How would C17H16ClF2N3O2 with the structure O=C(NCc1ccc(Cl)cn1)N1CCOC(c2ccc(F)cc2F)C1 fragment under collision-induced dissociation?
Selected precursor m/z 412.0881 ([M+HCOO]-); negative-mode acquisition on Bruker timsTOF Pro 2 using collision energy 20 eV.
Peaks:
366.083;100 "C17H15ClF2N3O2-"
346.076;9 "C17H14ClFN3O2-"
328.064;21 "C17H12ClFN3O-"
198.074;53 "C10H10F2NO-"
178.068;6 "C10H9FNO-"
167.002;26 "C7H4ClN2O-"
160.057;2 "C10H7FN-"
155.032;7 "C8H5F2O-"
84.045;4 "C4H6NO-"
